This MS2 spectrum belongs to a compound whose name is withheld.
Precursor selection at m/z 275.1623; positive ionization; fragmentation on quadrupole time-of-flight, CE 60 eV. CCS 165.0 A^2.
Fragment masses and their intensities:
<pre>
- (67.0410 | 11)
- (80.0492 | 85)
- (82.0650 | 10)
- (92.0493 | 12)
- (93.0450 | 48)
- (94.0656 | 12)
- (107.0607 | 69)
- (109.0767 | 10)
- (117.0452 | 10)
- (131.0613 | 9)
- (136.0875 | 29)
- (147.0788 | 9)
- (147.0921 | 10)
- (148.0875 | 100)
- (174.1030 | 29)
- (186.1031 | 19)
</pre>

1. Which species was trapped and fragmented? [M+H]+
2. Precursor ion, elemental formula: C13H19N6O+
3. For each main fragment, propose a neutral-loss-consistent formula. 186.1031 C11H12N3+, 174.1030 C10H12N3+, 148.0875 C8H10N3+, 136.0875 C7H10N3+, 107.0607 C6H7N2+, 93.0450 C5H5N2+, 92.0493 C6H6N+, 80.0492 C5H6N+
4. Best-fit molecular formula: C13H18N6O
5. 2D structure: COC1CN(c2ncc(C)c(C)n2)CC1c1c[nH]nn1
